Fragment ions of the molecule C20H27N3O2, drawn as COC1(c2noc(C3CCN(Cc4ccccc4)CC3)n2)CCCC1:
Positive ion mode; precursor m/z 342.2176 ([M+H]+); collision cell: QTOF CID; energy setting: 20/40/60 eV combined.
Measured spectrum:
67.0553 5
82.0661 3
84.0817 3
91.0548 100
99.0811 29
112.0763 8
172.1128 4
174.1288 4
202.1234 28
244.1453 85
310.1921 15
342.2184 45
